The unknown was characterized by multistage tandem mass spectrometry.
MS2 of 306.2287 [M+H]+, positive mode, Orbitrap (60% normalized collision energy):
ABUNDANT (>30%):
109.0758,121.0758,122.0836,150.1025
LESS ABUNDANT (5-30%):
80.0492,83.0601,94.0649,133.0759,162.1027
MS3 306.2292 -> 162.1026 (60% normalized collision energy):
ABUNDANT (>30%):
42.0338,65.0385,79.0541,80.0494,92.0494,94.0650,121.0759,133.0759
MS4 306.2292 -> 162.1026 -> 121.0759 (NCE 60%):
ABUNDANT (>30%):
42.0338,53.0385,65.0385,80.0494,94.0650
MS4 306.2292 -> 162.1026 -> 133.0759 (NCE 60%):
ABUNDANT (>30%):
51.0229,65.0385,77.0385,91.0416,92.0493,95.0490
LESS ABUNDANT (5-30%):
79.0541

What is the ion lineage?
C16H28N5O+ -(C7H16N2O)-> C9H12N3+ -(C2H3N)-> C7H9N2+
C16H28N5O+ -(C7H16N2O)-> C9H12N3+ -(CH3N)-> C8H9N2+
formula: C16H27N5O
smiles: Cn1cncc1C1CN(CC(=O)N2CCCCCC2)CC1N
